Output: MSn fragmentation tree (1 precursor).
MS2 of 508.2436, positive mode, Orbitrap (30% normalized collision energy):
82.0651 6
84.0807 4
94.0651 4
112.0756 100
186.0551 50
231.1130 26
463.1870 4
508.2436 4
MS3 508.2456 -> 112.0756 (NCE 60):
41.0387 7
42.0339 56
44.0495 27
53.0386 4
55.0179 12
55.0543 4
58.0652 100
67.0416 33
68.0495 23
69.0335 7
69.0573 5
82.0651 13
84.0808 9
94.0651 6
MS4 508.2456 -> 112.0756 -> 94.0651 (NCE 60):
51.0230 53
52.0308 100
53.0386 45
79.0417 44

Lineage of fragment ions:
C29H30N7O2+ -(C23H20N6O)-> C6H10NO+ -(H2O)-> C6H8N+
State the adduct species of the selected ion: [M+H]+. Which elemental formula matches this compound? C29H29N7O2. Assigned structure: Cc1cc(NC(=O)c2cccc(NC(=O)C=CCN(C)C)c2)ccc1Nc1nccc(-c2cccnc2)n1. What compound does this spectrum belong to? JNK-IN-8.
